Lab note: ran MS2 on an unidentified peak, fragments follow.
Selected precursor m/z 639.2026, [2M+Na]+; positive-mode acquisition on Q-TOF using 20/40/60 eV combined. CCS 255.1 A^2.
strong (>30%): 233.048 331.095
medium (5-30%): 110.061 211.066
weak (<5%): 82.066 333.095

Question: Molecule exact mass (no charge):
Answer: 308.1055
Question: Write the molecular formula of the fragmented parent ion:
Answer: C24H32N12NaO4S2+
Question: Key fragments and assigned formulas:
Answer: 331.095 C12H16N6NaO2S+, 110.061 C6H8NO+
Question: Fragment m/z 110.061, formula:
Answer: C6H8NO+
Question: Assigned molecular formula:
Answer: C12H16N6O2S
Question: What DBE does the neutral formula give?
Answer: 8
Question: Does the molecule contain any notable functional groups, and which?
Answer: amide; tertiary amine; pyrrolidine
Question: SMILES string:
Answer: CCc1nc(C2CCCN2CC(=O)Nc2nncs2)no1
